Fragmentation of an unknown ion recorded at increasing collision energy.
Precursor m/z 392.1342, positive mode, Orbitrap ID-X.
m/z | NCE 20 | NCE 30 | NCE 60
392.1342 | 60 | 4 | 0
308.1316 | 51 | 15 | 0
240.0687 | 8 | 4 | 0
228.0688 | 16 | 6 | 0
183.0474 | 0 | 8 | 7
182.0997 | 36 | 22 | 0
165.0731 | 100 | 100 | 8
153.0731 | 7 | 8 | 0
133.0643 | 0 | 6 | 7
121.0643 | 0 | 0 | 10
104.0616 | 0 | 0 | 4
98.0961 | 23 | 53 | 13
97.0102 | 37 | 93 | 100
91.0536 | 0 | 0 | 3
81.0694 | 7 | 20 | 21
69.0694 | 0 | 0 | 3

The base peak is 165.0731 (C10H13S+) when the collision energy is low and 97.0102 (C5H5S+) when it is high.
- Which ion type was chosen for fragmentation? [M+H]+
- Which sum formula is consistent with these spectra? C20H25NO3S2
- Enter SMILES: c1cc(S(C)(=O)=O)ccc1CCC(=O)NCC1(c2cccs2)CCCC1
